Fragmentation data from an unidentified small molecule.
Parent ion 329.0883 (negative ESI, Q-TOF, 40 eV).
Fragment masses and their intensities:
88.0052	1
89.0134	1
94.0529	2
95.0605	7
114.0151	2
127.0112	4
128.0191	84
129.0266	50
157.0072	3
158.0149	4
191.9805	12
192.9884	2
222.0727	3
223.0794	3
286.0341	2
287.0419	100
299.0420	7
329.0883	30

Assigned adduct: [M-H]-. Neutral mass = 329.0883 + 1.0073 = 330.0956 Da.
Accurate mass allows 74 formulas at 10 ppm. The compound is C13H16F2N4O2S (-1.9 ppm, 7 rings plus double bonds).
Peak-by-peak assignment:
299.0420 C11H9F2N4O2S-, loss of C2H6
287.0419 C10H9F2N4O2S-, loss of propene (C3H6)
191.9805 C5H2F2N2O2S-, loss of C8H13N2
129.0266 C5H3F2N2-, loss of C8H12N2O2S
95.0605 C5H7N2-, loss of C8H8F2N2O2S
Annotation: Cc1nn(C(C)C)c(C)c1S(=O)(=O)Nc1cc(F)nc(F)c1, C13H16F2N4O2S
